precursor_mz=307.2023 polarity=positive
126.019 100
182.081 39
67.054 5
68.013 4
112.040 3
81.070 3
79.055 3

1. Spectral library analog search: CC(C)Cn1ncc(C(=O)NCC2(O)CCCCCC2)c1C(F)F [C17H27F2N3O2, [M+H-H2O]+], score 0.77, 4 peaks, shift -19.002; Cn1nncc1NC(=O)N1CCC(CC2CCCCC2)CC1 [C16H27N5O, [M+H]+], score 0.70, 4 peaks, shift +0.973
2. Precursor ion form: [M+H-H2O]+
3. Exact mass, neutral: 324.2049
4. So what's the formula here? C17H28N2O4
5. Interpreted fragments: 182.081 C9H12NO3+, 126.019 C5H4NO3+, 112.040 C5H6NO2+, 68.013 C3H2NO+, 67.054 C5H7+
6. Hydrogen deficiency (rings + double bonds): 5
7. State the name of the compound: 5-[(tert-butoxy)methyl]-N-[(1-hydroxy-2,2-dimethylcyclopentyl)methyl]-1,2-oxazole-3-carboxamide
8. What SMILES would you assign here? CC(C)(C)OCc1cc(C(=O)NCC2(O)CCCC2(C)C)no1
9. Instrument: Bruker timsTOF Pro 2
10. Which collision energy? 60 eV
11. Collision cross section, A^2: 182.2
